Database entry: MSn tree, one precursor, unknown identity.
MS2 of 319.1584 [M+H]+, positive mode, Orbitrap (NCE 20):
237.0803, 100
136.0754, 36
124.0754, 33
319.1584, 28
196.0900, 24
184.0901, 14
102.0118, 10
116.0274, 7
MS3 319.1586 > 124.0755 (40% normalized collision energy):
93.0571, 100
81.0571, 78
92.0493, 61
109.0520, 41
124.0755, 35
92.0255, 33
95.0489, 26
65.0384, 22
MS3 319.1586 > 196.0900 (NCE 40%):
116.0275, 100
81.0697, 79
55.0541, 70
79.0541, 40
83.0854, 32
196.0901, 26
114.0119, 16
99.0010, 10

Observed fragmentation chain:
C16H23N4OS+ -(C9H13N3S)-> C7H10NO+
C16H23N4OS+ -(C7H9NO)-> C9H14N3S+
{"formula": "C16H22N4OS", "smiles": "COc1cccc(NCc2n[nH]c(=S)n2C2CCCCC2)c1"}
